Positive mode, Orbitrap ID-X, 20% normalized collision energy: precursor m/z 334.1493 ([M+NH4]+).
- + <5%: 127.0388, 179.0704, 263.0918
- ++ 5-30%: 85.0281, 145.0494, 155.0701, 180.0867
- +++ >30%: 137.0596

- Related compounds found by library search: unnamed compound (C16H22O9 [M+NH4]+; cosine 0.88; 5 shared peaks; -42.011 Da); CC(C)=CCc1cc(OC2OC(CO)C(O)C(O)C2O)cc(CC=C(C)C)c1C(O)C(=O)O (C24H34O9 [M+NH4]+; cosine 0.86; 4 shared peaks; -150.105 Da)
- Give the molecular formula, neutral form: C14H20O8
- Peak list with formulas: 155.0701 C8H11O3+, 145.0494 C6H9O4+, 137.0596 C8H9O2+, 127.0388 C6H7O3+, 85.0281 C4H5O2+
- Structural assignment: OC1C(Oc2ccc(CCO)cc2O)OC(CO)C(O)C1O
- Which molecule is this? 2-Hydroxy-4-(2-hydroxyethyl)phenyl-beta-D-glucopyranoside
- Where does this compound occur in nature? Olea europaea
